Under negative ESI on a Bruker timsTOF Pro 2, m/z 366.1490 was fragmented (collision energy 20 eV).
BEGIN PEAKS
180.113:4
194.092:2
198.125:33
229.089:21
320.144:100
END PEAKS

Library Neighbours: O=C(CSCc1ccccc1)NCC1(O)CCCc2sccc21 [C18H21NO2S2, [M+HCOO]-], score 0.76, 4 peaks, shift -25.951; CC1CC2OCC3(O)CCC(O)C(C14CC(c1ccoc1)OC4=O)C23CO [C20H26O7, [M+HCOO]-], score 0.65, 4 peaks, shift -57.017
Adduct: [M+HCOO]-
Neutral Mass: 321.1511
Formula: C16H23N3O2S
Fragments: 320.144 C16H22N3O2S-; 198.125 C9H16N3O2-; 180.113 C9H14N3O-
Smiles: NC(=O)CN1CCC(NC(=O)CSCc2ccccc2)CC1
